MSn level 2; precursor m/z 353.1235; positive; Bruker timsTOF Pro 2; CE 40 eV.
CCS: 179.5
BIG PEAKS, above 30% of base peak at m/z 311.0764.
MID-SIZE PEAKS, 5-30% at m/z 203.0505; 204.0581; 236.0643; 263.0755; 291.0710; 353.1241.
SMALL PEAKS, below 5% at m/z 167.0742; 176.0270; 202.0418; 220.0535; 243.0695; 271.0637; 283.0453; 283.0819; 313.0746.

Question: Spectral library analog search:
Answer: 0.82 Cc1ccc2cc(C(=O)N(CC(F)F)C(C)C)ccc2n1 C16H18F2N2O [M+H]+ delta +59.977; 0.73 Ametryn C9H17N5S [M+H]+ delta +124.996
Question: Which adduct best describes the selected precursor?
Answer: [M+H]+
Question: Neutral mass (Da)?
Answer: 352.1154
Question: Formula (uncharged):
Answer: C18H19ClF2N2O
Question: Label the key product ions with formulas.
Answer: 311.0764 C15H14ClF2N2O+, 291.0710 C15H13ClFN2O+
Question: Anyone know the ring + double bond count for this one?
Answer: 9
Question: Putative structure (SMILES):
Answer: N(CC(F)F)(C(=O)c1cc(C2CC2)nc2ccc(Cl)cc12)C(C)C
